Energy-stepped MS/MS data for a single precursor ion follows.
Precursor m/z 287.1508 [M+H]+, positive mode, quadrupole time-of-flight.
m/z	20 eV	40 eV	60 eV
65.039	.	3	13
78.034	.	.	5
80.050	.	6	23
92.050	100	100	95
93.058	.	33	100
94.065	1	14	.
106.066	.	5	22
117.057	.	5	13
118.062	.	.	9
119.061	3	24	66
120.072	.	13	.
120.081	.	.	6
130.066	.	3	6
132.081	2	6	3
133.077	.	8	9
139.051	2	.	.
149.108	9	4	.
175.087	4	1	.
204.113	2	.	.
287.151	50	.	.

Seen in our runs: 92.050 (C6H6N+) tops the low-energy scan, 93.058 (C6H7N+) tops the high-energy scan.
1. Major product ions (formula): 119.061 C7H7N2+; 117.057 C8H7N+; 94.065 C6H8N+; 93.058 C6H7N+; 92.050 C6H6N+; 80.050 C5H6N+
2. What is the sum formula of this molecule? C15H18N4O2
3. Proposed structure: Cc1noc(C)c1NC(=O)N(Cc1cccnc1)C1CC1
4. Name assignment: 1-cyclopropyl-3-(3,5-dimethyl-1,2-oxazol-4-yl)-1-[(pyridin-3-yl)methyl]urea
